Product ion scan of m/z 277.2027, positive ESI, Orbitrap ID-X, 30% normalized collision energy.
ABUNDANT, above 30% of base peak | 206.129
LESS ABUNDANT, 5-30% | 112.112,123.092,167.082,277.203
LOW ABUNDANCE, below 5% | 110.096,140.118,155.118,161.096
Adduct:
[M+H]+
Monoisotopic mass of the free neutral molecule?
276.1950
What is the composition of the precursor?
C15H25N4O+
Annotate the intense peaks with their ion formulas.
206.129 C11H16N3O+; 155.118 C8H15N2O+; 123.092 C7H11N2+; 112.112 C7H14N+
Give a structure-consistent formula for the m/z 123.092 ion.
C7H11N2+
What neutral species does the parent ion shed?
C4H9N (pyrrolidine) to 206.129
Anyone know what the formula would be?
C15H24N4O
Compute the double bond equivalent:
6
Functional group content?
amide, tertiary amine, pyrrolidine, imidazole
Report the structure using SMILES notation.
CC(CNC(=O)c1ncc2n1CCCC2)N1CCCC1
